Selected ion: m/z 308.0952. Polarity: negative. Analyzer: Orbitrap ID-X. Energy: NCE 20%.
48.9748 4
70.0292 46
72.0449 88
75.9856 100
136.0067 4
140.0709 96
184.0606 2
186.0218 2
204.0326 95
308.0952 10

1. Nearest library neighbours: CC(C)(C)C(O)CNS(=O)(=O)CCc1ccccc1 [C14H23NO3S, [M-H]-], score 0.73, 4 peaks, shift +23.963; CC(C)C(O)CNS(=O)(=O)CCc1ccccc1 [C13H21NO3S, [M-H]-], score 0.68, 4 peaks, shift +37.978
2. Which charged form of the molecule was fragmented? [M-H]-
3. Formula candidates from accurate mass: C16H12FN5O (-0.4 ppm), C6H18F3N7S2 (+2.4 ppm), C15H19NO4S (-3.2 ppm), C15H16FNO5 (+4.0 ppm); 21 CHNOPSFCl formulas within 5 ppm
4. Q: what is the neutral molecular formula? C15H19NO4S
5. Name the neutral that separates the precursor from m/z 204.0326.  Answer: C8H8
6. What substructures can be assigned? alcohol, sulfonamide, benzene ring, furan
7. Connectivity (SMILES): CC(O)(CNS(=O)(=O)CCc1ccccc1)c1ccco1
